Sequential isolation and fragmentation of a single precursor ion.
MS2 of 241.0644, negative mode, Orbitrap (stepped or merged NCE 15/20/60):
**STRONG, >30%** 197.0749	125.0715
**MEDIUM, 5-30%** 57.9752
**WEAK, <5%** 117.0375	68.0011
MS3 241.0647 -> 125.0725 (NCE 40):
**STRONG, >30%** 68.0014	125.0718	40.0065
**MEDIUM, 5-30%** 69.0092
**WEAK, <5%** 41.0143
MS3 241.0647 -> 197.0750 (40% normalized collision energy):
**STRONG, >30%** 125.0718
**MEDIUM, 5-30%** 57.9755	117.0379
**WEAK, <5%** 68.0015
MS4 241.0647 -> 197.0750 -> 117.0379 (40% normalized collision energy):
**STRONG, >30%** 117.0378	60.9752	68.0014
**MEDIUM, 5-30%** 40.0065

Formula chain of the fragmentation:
C10H13N2O3S- -(CO2)-> C9H13N2OS-
- Ion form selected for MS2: [M-H]-
- Composition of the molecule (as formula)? C10H14N2O3S
- Any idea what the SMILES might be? CC(C)(C)C(=O)Nc1nc(CC(=O)O)cs1
